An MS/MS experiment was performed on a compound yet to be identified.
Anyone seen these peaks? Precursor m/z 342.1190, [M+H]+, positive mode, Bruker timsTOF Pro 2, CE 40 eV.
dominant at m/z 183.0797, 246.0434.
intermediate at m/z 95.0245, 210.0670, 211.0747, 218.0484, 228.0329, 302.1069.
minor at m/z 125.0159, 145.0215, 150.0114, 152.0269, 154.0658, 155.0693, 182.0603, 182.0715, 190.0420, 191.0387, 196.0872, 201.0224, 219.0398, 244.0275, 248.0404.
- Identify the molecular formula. C16H18ClF2N3O
- Groups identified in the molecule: amide, benzene ring, pyrazole, aryl chloride
- Please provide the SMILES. Cc1cc(Cl)ccc1NC(=O)c1nn(CC(C)C)cc1C(F)F
